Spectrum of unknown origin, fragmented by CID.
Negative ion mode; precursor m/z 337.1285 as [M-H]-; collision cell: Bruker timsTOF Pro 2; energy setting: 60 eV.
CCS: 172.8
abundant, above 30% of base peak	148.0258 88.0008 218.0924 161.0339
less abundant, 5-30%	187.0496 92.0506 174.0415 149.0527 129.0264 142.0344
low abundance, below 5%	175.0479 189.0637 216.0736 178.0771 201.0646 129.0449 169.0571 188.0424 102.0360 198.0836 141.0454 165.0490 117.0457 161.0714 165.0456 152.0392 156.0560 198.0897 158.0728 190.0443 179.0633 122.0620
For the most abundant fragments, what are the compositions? 218.0924 C9H11F3N3-; 187.0496 C8H6F3N2-; 174.0415 C7H5F3N2-; 161.0339 C6H4F3N2-; 148.0258 C5H3F3N2-; 142.0344 C6H4F2N2-; 129.0264 C5H3F2N2-; 92.0506 C6H6N-. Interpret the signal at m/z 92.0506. C6H6N-. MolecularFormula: C16H17F3N4O. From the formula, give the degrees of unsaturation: 9. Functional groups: amide; pyridine; piperidine; imidazole; trifluoromethyl. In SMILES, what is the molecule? Cc1ncccc1C(=O)N1CCCC(c2ncc(C(F)(F)F)[nH]2)C1.
